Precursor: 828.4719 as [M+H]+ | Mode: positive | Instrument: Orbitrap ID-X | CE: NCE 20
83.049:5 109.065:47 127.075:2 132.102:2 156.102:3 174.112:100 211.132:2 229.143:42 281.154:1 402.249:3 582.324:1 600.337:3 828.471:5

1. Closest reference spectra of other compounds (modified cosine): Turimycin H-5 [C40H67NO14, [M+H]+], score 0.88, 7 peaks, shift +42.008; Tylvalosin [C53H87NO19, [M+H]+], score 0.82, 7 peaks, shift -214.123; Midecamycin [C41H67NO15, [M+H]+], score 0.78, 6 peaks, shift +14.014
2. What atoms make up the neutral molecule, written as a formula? C42H69NO15
3. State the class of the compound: Organic oxygen compounds > Organooxygen compounds > Carbohydrates and carbohydrate conjugates
4. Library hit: josamycin
5. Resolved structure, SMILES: COC1C(OC(C)=O)CC(=O)OC(C)CC=CC=CC(O)C(C)CC(CC=O)C1OC1OC(C)C(OC2CC(C)(O)C(OC(=O)CC(C)C)C(C)O2)C(N(C)C)C1O
